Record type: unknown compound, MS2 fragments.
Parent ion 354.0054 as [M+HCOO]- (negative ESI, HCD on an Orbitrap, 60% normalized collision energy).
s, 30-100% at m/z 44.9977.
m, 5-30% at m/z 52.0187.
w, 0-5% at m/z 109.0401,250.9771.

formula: C13H9Cl2N3O2
name: 1-(3,4-dichlorobenzyl)-3-methyl-2,4-dioxo-1,2,3,4-tetrahydro-5-pyrimidinecarbonitrile
smiles: c1cc(Cl)c(Cl)cc1Cn1cc(C#N)c(=O)n(C)c1=O
